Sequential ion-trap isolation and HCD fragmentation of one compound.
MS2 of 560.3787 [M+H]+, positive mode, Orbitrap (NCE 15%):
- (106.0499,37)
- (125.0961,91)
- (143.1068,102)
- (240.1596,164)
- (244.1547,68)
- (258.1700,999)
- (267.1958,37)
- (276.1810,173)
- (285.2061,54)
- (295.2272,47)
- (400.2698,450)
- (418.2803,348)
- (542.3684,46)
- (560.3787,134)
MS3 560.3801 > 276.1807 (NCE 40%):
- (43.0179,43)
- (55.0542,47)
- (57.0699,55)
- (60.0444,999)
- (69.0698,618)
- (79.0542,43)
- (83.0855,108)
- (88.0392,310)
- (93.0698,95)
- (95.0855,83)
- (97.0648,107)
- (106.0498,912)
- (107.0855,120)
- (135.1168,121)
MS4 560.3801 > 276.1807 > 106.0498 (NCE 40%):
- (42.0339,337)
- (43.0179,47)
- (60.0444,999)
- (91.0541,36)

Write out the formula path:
C29H54NO9+ -(C16H28O4)-> C13H26NO5+ -(C10H18O2)-> C3H8NO3+
- What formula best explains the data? C29H53NO9
- Elucidated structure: CC(C)CCCCC(CC(=O)NC(CO)C(=O)O)OC(=O)CC(CCC(C)C)OC(=O)CC(O)CCC(C)C
